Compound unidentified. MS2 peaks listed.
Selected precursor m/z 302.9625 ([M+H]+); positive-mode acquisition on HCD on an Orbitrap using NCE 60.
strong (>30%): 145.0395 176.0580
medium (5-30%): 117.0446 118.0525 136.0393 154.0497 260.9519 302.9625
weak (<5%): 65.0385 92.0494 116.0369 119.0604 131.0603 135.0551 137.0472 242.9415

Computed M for [M+H]+: 302.9625 - 1.0073 = 301.9552
Allowing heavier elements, C9H7IN2O2 fits at 0.0 ppm (RDBE 7).
Assigned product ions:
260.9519 C7H6IN2O+, loss of C2H2O
242.9415 C7H4IN2+, loss of C2H4O2
176.0580 C9H8N2O2+, loss of an iodine radical (I)
145.0395 C8H5N2O+, loss of CH3IO
135.0551 C7H7N2O+, loss of C2HIO
118.0525 C7H6N2+, loss of C2H2IO2
117.0446 C7H5N2+, loss of C2H3IO2
Compound: COC(=O)c1ccc2ncc(I)n2c1; Formula: C9H7IN2O2
